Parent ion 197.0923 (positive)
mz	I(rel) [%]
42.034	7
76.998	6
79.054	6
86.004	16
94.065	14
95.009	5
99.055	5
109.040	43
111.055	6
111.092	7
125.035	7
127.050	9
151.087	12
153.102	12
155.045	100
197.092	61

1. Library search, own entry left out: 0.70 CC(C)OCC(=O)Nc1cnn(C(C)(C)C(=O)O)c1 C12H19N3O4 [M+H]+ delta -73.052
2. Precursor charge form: [M+H]+
3. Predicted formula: C9H12N2O3
4. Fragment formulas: 155.045 C6H7N2O3+; 153.102 C8H13N2O+; 151.087 C8H11N2O+; 127.050 C5H7N2O2+; 109.040 C5H5N2O+
5. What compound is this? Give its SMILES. Cn1c(C(=O)O)c2n(c1=O)CCCC2
6. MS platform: Orbitrap ID-X
7. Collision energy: 45% (normalized)
